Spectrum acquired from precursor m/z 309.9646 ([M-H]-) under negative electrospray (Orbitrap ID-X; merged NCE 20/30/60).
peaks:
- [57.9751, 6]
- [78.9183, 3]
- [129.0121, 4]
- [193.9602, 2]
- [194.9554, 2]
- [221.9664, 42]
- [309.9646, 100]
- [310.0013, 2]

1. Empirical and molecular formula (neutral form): C11H10BrN3OS
2. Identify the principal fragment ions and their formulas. 221.9664 C8H5BrN3-; 78.9183 Br-; 57.9751 CNS-
3. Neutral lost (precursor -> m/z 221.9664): C3H4OS
4. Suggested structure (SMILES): CC1SC(NN=Cc2cccc(Br)c2)=NC1=O
